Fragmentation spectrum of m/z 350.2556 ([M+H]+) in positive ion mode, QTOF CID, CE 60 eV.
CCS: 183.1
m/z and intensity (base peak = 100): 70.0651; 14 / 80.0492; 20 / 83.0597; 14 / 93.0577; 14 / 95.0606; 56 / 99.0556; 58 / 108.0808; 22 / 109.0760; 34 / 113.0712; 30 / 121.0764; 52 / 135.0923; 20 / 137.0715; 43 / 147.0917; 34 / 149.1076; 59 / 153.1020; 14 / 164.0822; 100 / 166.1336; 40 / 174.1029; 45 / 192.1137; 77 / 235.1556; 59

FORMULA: C18H31N5O2
RDBE: 6
SMILES: c1ncc(C2CCN(C(=O)NCCN3CCOCC3(C)C)CC2)n1C
